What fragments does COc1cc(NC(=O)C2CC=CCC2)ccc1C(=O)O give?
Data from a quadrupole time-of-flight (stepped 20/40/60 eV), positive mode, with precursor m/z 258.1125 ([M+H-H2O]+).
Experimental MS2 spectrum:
79.055 : 0.23 | 81.071 : 0.19 | 122.060 : 0.15 | 135.030 : 0.31 | 150.055 : 1.00 | 258.111 : 0.05
Collision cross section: 161.4
